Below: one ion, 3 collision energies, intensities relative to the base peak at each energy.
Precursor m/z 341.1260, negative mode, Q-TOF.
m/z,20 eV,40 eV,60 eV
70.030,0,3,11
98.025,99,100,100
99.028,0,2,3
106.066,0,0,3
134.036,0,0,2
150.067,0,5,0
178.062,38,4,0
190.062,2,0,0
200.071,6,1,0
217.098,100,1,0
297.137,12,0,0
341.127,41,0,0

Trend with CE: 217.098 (C12H13N2O2-) dominant early, 98.025 (C4H4NO2-) dominant late.
By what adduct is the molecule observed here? [M-H]-. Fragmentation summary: 297.137 C16H17N4O2-; 217.098 C12H13N2O2-; 178.062 C8H8N3O2-; 98.025 C4H4NO2-; 70.030 C3H4NO-. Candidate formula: C17H18N4O4. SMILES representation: c1(C)ccc(N2CC(C(=O)Nc3ccn(CC(=O)O)n3)CC2=O)cc1.
